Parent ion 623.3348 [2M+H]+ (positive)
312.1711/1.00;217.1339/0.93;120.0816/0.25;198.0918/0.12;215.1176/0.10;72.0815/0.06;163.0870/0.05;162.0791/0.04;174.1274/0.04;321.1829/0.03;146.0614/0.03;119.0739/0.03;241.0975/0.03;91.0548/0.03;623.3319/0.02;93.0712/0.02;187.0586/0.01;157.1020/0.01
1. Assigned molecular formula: C18H21N3O2
2. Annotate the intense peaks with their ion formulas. 312.1711 C18H22N3O2+; 217.1339 C13H17N2O+; 215.1176 C13H15N2O+; 198.0918 C13H12NO+; 163.0870 C9H11N2O+; 146.0614 C9H8NO+; 120.0816 C8H10N+; 72.0815 C4H10N+
3. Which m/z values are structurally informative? 91.0548 = benzyl/tropylium
4. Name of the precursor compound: 3-(cyclopropylmethyl)-1-({4-[(2-oxo-1,2-dihydropyridin-1-yl)methyl]phenyl}methyl)urea
5. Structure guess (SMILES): O=C(NCc1ccc(Cn2ccccc2=O)cc1)NCC1CC1
6. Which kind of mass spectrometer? Bruker timsTOF Pro 2
7. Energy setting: stepped 20/40/60 eV
8. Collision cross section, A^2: 237.5
